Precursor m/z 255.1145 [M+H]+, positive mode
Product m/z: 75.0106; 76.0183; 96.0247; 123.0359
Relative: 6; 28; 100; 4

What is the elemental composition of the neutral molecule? C12H15FN2O3. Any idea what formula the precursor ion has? C12H16FN2O3+. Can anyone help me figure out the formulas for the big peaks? 96.0247 C5H3FN+, 76.0183 C5H2N+, 75.0106 C5HN+. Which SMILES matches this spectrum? COCC1CN(C(=O)c2ccc(F)cn2)CCO1. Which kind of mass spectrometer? Bruker timsTOF Pro 2. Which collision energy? 60 eV. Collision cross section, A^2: 150.1.
